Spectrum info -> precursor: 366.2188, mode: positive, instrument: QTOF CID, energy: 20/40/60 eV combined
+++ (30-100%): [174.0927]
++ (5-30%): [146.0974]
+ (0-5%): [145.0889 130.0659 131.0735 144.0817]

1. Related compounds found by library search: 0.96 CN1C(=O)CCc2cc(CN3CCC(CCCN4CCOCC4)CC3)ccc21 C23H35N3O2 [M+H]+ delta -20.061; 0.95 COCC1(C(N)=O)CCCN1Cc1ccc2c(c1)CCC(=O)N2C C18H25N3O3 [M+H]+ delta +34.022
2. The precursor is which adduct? [M+H]+
3. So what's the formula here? C22H27N3O2
4. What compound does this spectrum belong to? N,N-dimethyl-2-{[(1-methyl-2-oxo-1,2,3,4-tetrahydroquinolin-6-yl)methyl]amino}-3-phenylpropanamide
5. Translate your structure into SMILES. CN(C)C(=O)C(Cc1ccccc1)NCc1ccc2c(c1)CCC(=O)N2C
